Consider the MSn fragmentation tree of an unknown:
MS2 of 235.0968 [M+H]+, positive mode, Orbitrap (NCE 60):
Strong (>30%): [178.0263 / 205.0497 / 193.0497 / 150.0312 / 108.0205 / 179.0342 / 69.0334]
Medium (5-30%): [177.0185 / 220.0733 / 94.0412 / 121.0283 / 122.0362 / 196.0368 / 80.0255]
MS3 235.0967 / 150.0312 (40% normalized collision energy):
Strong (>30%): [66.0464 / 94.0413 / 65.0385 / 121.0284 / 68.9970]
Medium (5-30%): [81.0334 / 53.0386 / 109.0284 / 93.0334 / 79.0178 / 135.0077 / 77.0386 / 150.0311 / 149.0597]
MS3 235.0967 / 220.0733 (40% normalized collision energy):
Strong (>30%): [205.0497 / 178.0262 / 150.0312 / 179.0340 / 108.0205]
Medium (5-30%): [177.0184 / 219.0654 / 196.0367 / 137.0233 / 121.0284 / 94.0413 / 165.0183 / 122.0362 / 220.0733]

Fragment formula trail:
C13H15O4+, minus C5H9O gives C8H6O3+
C13H15O4+, minus CH3 gives C12H12O4+
1. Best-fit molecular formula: C13H14O4
2. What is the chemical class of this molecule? Organoheterocyclic compounds > Benzopyrans > 1-benzopyrans
3. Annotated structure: COc1cc2c(c3c1C(=O)CC(C)O3)CCO2
4. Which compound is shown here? Antibiotic LL-D253gamma
